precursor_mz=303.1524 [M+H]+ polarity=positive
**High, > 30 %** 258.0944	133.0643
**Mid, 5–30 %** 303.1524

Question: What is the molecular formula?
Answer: C17H22N2OS
Question: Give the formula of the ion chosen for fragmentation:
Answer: C17H23N2OS+
Question: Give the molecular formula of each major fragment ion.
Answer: 258.0944 C15H16NOS+; 133.0643 C9H9O+
Question: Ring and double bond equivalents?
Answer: 8
Question: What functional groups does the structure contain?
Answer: amide; tertiary amine; benzene ring; thiophene
Question: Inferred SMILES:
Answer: Cc1ccc(C(=O)NCC(c2ccsc2)N(C)C)cc1C
Question: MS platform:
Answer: Orbitrap ID-X
Question: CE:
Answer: NCE 15
